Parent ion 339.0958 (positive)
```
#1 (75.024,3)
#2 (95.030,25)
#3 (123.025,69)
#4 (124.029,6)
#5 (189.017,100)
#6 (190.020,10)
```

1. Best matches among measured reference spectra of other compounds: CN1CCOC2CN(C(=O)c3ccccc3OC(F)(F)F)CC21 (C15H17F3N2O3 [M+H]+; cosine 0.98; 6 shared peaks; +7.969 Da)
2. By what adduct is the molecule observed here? [M+H]+
3. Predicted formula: C16H13F3N2O3
4. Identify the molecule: 3-methyl-1-[2-(trifluoromethoxy)benzoyl]-1H,2H,3H-pyrido[2,3-b][1,4]oxazine
5. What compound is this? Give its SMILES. CC1CN(C(=O)c2ccccc2OC(F)(F)F)c2cccnc2O1
6. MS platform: Bruker timsTOF Pro 2
7. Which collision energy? 40 eV
8. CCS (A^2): 167.1
